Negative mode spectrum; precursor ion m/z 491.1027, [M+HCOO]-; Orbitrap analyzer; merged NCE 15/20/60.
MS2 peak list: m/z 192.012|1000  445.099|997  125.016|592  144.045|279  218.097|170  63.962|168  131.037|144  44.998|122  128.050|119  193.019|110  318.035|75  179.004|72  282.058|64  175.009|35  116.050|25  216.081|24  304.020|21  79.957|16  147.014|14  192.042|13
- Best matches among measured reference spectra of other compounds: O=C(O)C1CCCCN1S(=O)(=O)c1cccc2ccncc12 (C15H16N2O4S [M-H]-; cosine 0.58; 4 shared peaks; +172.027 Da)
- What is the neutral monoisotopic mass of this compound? 446.1067
- Formula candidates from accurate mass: C19H24Cl2F4O3 (+1.4 ppm), C17H21Cl2F5N4 (-4.1 ppm), C22H23ClN2O4S (-5.0 ppm); 165 CHNOPSFCl formulas within 5 ppm
- Molecular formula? C22H23ClN2O4S
- Inferred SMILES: c1ccc(Cl)c(CS(=O)(=O)c2cn(CC(=O)NCC3CCCO3)c3ccccc23)c1
